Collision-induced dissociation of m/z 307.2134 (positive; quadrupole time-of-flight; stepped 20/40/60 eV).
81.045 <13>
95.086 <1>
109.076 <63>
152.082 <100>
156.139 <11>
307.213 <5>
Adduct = [M+H]+
Candidate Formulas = C16H26N4O2 (+1.8 ppm), C11H27ClN8 (+4.6 ppm), C15H30O6 (+6.2 ppm), C13H30N4O2S (-9.2 ppm); 11 CHNOPSFCl formulas within 10 ppm
Formula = C16H26N4O2
Rdbe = 6
Smiles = CCn1ccnc1CNC(=O)N1CCOCC(C2CCC2)C1
Name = 6-cyclobutyl-N-[(1-ethyl-1H-imidazol-2-yl)methyl]-1,4-oxazepane-4-carboxamide
